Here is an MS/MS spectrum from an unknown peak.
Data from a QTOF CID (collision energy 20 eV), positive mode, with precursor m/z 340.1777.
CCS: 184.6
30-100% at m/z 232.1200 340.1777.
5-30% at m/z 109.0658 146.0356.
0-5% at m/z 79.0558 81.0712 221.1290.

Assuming [M+H]+, subtracting the adduct gives 340.1777 - 1.0073 = 339.1704 Da for the neutral.
Tolerance 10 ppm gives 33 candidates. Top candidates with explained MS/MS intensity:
C15H22FN5O3 -0.7 ppm, 100%
C16H26N3O3P -2.2 ppm, 100%
C18H21N5O2 +2.6 ppm, 100%
C10H26ClN9S -4.8 ppm, 100%
C15H25N5O2S -7.3 ppm, 100%
Candidate C18H21N5O2 preferred (+2.6 ppm, RDBE 11); candidates such as C15H22FN5O3 achieve the same coverage only with more heteroatom kinds.
Here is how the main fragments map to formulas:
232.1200 C11H14N5O+, loss of C7H8O
146.0356 C7H4N3O+, loss of C11H18N2O
109.0658 C7H9O+, loss of C11H13N5O
81.0712 C6H9+, loss of C12H13N5O2
Substructures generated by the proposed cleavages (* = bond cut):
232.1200 *N1CCN(C(=O)c2cnc3cccnn23)CC1
146.0356 *C(=O)c1cnc2cccnn12
109.0658 *C(=O)C1CC12CCC2
81.0712 *C1CC12CCC2
The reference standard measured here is 1-{imidazo[1,2-b]pyridazine-3-carbonyl}-4-{spiro[2.3]hexane-1-carbonyl}piperazine, C18H21N5O2, O=C(c1cnc2cccnn12)N1CCN(C(=O)C2CC23CCC3)CC1.
